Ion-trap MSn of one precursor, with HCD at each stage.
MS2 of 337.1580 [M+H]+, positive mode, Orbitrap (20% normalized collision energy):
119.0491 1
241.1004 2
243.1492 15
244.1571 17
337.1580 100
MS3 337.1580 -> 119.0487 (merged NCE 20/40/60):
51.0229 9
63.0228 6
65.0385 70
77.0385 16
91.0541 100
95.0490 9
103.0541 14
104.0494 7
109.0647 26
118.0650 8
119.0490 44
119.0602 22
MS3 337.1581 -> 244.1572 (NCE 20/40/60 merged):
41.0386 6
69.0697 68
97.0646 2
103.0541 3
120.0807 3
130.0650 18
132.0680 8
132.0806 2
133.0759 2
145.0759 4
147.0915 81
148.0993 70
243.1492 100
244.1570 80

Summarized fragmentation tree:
C17H25N2O3S+ -(C2H5O2S)-> C15H20N2O+
{"formula": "C17H24N2O3S", "smiles": "CCS(=O)(=O)N1CCCc2ccc(NC(=O)C3CCCC3)cc21"}
